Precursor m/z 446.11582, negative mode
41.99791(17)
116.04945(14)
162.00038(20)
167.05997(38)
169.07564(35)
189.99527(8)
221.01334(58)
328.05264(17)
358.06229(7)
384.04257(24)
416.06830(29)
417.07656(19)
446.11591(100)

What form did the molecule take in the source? [M-H]-
Which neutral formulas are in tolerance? C17H28Cl2FNO7 (+0.9 ppm), C24H21ClF3NO2 (+4.0 ppm), C17H23F2N5O3S2 (+4.6 ppm), C24H21N3O4S (-4.9 ppm); 129 CHNOPSFCl formulas within 5 ppm
So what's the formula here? C24H21N3O4S
Label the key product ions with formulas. 417.07656 C22H15N3O4S-, 416.06830 C22H14N3O4S-, 189.99527 C9H4NO2S-, 169.07564 C11H9N2-, 167.05997 C11H7N2-, 41.99791 CNO-
Which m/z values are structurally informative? 41.99791 = cyanate
Class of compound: Benzenoids > Naphthalenes
Functional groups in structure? ester, amide, methoxy, benzene ring, thiophene, pyrazole
Name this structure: METHYL 5-{1H,4H,5H-BENZO[G]INDAZOLE-3-AMIDO}-3-ETHOXY-1-BENZOTHIOPHENE-2-CARBOXYLATE
Resolved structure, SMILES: CCOc1c(C(=O)OC)sc2ccc(NC(=O)c3[nH]nc4c3CCc3ccccc3-4)cc12
Which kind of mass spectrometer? Orbitrap ID-X
Collision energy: stepped or merged NCE 20/30/60
